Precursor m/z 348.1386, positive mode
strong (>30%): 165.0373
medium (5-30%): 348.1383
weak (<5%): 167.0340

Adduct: [M+H]+
Formula: C17H21N3O3S
Fragments: 165.0373 C9H9OS+
Smiles: COC1CC(c2nc(C)no2)N(C(=O)c2csc3c2CCCC3)C1
Instrument: Bruker timsTOF Pro 2
Collision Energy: 20 eV
Ccs: 180.1
